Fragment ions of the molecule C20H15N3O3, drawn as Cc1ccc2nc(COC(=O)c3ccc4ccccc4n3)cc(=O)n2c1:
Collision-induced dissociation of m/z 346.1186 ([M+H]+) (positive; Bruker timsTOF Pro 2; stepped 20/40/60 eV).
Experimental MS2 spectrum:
peaks = [
    (101.039, 5),
    (128.050, 100, "C9H6N+"),
    (145.076, 6, "C9H9N2+"),
    (156.045, 7, "C10H6NO+"),
    (173.071, 18, "C10H9N2O+"),
    (302.129, 5, "C19H16N3O+"),
    (328.108, 7, "C20H14N3O2+"),
    (346.119, 43, "C20H16N3O3+")
]
CCS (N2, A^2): 180.4
